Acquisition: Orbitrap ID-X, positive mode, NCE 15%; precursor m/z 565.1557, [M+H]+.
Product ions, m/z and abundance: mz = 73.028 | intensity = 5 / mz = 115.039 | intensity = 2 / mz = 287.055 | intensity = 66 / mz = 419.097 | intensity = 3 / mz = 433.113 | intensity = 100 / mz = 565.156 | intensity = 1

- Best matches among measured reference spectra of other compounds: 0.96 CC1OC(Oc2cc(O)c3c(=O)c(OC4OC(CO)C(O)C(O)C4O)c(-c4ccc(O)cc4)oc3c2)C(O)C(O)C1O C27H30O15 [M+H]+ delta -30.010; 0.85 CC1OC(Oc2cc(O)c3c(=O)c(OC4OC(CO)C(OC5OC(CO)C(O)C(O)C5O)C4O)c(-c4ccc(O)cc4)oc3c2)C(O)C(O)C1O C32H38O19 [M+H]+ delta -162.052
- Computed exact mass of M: 564.1479
- Candidate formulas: C26H28O14 (+0.9 ppm), C16H35ClFN2O14P (-2.5 ppm), C21H35Cl2F5O5S (-3.2 ppm), C19H30F6O10S (+3.6 ppm); 377 CHNOPSFCl formulas within 5 ppm
- Which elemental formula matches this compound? C26H28O14
- What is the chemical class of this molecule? Flavonoid glycosides
- npclassifier: Shikimates and Phenylpropanoids / Flavonoids
- Predicted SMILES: CC1OC(Oc2cc(O)c3c(=O)c(OC4OCC(O)C(O)C4O)c(-c4ccc(O)cc4)oc3c2)C(O)C(O)C1O
- Title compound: Kaenpferol 3-xyloside 7-rhamnoside
- Top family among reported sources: Fabaceae
